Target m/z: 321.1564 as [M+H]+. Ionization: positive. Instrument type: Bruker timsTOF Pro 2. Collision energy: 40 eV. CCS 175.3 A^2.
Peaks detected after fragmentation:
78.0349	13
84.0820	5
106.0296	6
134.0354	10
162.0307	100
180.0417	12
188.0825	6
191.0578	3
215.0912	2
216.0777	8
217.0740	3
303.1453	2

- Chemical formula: C15H20N4O4
- Putative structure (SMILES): COCC1CN(C(=O)c2cccn3c(=O)[nH]nc23)CC(C)(C)O1
- Compound: 8-[6-(methoxymethyl)-2,2-dimethylmorpholine-4-carbonyl]-2H,3H-[1,2,4]triazolo[4,3-a]pyridin-3-one
